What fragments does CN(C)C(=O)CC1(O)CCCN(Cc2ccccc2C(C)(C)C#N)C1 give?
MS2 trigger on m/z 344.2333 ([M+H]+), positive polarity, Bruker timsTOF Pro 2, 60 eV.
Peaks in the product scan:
**strong (>30%)** 91.055 [C7H7+]; 115.055 [C9H7+]; 116.058; 131.086 [C10H11+]; 143.074 [C10H9N+]; 158.097 [C11H12N+]
**medium (5-30%)** 96.081 [C6H10N+]; 129.071 [C10H9+]; 130.067 [C9H8N+]; 141.071 [C11H9+]; 142.067 [C10H8N+]; 157.089 [C11H11N+]
**weak (<5%)** 72.046 [C3H6NO+]; 95.074 [C6H9N+]; 103.055 [C8H7+]; 123.069 [C7H9NO+]; 128.063 [C10H8+]; 152.108 [C9H14NO+]; 156.082 [C11H10N+]
Ion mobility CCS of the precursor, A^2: 182.2
